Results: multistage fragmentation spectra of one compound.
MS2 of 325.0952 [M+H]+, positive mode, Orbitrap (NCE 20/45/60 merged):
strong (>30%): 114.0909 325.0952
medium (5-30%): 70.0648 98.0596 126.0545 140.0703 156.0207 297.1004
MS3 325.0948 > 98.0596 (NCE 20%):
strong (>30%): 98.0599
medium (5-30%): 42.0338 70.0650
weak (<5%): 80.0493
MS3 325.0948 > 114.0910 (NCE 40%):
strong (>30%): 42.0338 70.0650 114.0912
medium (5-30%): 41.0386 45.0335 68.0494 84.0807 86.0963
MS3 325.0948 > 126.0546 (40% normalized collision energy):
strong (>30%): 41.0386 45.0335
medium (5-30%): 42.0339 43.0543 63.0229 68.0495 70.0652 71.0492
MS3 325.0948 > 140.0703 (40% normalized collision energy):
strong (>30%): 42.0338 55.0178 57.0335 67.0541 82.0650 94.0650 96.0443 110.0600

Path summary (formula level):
C15H18ClN2O4+ -(C10H10ClNO3)-> C5H8NO+
C15H18ClN2O4+ -(C9H6ClNO3)-> C6H12NO+
C15H18ClN2O4+ -(C9H10ClNO2)-> C6H8NO2+
C15H18ClN2O4+ -(C8H8ClNO2)-> C7H10NO2+
Question: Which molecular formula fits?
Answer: C15H17ClN2O4
Question: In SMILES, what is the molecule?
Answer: COc1ccc(N2C(=O)CC(N3CCOCC3)C2=O)cc1Cl
